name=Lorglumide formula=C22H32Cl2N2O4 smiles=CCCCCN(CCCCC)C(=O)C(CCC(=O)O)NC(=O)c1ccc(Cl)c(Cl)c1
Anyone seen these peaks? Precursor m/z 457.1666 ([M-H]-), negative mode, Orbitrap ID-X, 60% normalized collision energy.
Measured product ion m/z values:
**> 30 %** 144.9614 [C6H3Cl2-] / 183.9721 [C8H4Cl2N-] / 188.9511 / 227.9621 [C9H4Cl2NO2-]
**5–30 %** 41.9981 [CNO-] / 71.0134 [C3H3O2-] / 198.9590 [C8H3Cl2NO-] / 237.9827 [C11H6Cl2NO-]
**≤ 5 %** 82.0294 [C4H4NO-]
